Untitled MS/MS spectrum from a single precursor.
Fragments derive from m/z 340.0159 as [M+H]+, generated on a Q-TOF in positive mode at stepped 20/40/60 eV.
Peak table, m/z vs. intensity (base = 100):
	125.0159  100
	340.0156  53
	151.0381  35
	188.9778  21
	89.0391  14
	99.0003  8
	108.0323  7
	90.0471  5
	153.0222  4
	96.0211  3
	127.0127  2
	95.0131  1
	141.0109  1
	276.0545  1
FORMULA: C13H10ClN3O4S
SMILES: n1nc(-c2ccco2)oc1NS(=O)(=O)c1cccc(Cl)c1C
